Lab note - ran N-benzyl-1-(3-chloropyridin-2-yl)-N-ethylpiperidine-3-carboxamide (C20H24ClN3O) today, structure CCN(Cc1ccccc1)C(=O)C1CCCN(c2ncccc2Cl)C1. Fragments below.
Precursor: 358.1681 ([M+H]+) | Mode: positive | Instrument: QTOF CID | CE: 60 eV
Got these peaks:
ProductMz,RelativeIntensity,annotation
91.0550,74,C7H7+
111.9955,43,C5H3ClN+
130.0063,37,
131.0611,27,C8H7N2+
141.0221,79,C6H6ClN2+
153.0224,23,C7H6ClN2+
155.0378,21,C7H8ClN2+
167.0380,100,C8H8ClN2+
195.0689,45,C10H12ClN2+
Ion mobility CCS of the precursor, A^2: 184.0
